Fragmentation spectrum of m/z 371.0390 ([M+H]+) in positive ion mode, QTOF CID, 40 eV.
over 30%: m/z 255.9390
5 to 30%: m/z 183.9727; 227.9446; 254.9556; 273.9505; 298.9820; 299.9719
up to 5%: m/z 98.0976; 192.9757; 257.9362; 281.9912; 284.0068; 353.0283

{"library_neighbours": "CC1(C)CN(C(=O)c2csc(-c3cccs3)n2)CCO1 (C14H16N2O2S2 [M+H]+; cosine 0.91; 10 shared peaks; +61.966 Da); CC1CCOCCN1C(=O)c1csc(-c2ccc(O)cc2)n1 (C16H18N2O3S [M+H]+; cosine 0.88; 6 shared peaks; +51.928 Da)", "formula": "C16H16Cl2N2O2S", "fragments": "255.9390 C10H4Cl2NOS+, 254.9556 C10H5Cl2N2S+, 227.9446 C9H4Cl2NS+", "groups": "amide, benzene ring, morpholine, thiazole, aryl chloride", "smiles": "C1N(C(=O)c2csc(-c3ccc(Cl)c(Cl)c3)n2)CCOC1(C)C"}
